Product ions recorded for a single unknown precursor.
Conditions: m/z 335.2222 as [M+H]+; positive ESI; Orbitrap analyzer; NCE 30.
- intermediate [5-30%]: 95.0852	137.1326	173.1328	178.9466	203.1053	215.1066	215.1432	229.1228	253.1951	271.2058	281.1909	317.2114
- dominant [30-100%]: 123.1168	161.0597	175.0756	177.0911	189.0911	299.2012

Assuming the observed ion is [M+H]+, M is 335.2222 - 1.0073 = 334.2149 Da.
A 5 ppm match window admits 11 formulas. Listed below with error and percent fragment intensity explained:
C13H30N6O2S -0.5 ppm, 39%
C20H30O4 +1.5 ppm, 66%
C14H31N4O3P +4.6 ppm, 29%
With C20H30O4, the peak at m/z 215.1432 becomes C15H19O+; with C13H30N6O2S it stays unassigned.
On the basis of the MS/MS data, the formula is C20H30O4 (+1.5 ppm; 6 rings and double bonds).
Annotated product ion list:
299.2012 C20H27O2+, loss of two waters (H4O2)
189.0911 C12H13O2+, loss of C8H18O2
177.0911 C11H13O2+, loss of C9H18O2
161.0597 C10H9O2+, loss of C10H22O2
123.1168 C9H15+, loss of C11H16O4
Substructures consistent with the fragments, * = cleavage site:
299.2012 *C1CCC(C)(C)C2CCC3C(C)C4=CC(=O)OC4(*)CC3C12C
What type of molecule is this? Organoheterocyclic compounds > Naphthofurans
The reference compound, CC1C2=CC(=O)OC2(O)CC2C1CCC1C(C)(C)CCC(O)C21C, has the formula C20H30O4.
